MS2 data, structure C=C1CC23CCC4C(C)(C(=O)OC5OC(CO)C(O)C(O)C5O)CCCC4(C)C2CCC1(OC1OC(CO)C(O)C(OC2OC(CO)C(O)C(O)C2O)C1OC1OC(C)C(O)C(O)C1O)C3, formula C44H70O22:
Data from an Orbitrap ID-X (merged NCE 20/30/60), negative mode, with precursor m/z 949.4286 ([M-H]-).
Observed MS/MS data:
59.013|0.147 71.013|0.173 85.029|0.098 89.024|0.062 101.024|0.157 112.016|0.095 113.024|0.144 317.212|1.000 413.234|0.187 479.266|0.313 787.373|0.106
